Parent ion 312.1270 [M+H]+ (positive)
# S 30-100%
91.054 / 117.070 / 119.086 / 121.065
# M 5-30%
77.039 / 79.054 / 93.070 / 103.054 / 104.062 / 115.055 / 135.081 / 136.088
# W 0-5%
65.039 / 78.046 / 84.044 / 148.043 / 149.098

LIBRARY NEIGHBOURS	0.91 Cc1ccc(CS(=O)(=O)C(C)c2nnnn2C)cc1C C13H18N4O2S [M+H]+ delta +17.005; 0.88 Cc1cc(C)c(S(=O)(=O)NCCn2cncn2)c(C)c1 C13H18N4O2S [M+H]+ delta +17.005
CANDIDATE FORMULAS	C15H21NO4S (+1.9 ppm), C10H22ClN5O2S (+4.7 ppm), C15H18FNO5 (+9.1 ppm); 35 CHNOPSFCl formulas within 10 ppm
FORMULA	C15H21NO4S
NAME	N-(1,1-dioxo-1lambda6-thiolan-3-yl)-2-(2,4,6-trimethylphenoxy)acetamide
SMILES	Cc1cc(C)c(OCC(=O)NC2CCS(=O)(=O)C2)c(C)c1
INSTRUMENT	Bruker timsTOF Pro 2
COLLISION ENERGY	60 eV
CCS	176.4
